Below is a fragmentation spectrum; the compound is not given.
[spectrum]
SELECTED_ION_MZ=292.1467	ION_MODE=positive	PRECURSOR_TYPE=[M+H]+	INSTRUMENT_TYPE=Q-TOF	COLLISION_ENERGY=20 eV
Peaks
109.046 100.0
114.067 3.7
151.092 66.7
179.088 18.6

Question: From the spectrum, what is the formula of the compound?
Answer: C15H18FN3O2
Question: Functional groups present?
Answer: amide; benzene ring; aryl fluoride
Question: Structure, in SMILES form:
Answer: Cc1noc(CNC(=O)C(C)CCc2ccccc2F)n1
